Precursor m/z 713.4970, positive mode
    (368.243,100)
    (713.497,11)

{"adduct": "[2M+Na]+", "neutral_mass": "345.2529", "formula": "C19H31N5O", "instrument": "Bruker timsTOF Pro 2", "collision_energy": "stepped 20/40/60 eV", "ccs": "280.4"}
